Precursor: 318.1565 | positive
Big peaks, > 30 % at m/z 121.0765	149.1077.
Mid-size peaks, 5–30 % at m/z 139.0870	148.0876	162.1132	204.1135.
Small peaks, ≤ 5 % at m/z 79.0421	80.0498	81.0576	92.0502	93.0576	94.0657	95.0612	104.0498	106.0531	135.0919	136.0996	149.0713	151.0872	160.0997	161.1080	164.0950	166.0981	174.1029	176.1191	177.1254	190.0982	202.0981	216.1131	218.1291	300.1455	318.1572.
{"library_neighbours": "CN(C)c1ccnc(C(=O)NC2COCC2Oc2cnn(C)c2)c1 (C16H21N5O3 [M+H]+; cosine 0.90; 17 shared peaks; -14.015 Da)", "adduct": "[M+H]+", "neutral_mass": "317.1488", "formula": "C15H19N5O3", "fragments": "218.1291 C12H16N3O+; 204.1135 C11H14N3O+; 149.1077 C9H13N2+; 149.0713 C8H9N2O+; 148.0876 C8H10N3+; 139.0870 C7H11N2O+; 136.0996 C8H12N2+; 121.0765 C7H9N2+", "rdbe": "9", "smiles": "CN(C)c1ccnc(C(=O)NC2COCC2Oc2cn[nH]c2)c1", "name": "4-(dimethylamino)-N-[(3S,4S)-4-(1H-pyrazol-4-yloxy)oxolan-3-yl]pyridine-2-carboxamide", "instrument": "Bruker timsTOF Pro 2", "collision_energy": "40 eV", "ccs": "174.9"}
